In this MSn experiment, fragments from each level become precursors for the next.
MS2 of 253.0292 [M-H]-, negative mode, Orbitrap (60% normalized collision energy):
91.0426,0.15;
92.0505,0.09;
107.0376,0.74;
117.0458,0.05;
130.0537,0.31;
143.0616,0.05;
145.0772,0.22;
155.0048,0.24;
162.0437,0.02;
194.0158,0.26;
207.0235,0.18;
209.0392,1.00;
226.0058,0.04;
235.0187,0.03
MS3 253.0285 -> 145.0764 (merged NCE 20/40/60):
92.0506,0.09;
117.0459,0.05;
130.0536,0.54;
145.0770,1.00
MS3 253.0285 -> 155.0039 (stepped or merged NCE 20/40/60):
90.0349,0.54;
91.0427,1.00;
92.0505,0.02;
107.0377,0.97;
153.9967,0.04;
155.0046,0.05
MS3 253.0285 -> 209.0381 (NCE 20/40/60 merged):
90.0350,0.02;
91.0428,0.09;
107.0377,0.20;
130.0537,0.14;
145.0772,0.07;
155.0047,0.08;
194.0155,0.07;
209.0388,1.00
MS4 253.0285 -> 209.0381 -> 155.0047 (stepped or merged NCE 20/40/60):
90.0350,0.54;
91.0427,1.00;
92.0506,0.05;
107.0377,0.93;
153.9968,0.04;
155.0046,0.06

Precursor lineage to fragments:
C10H9N2O4S- -(CO4S)-> C9H9N2-
C10H9N2O4S- -(C4H4NO2)-> C6H5NO2S-
C10H9N2O4S- -(CO2)-> C9H9N2O2S- -(C3H4N)-> C6H5NO2S-
{"formula": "C10H10N2O4S", "smiles": "O=S1(=O)N=C(CCC(=O)O)Nc2ccccc21"}
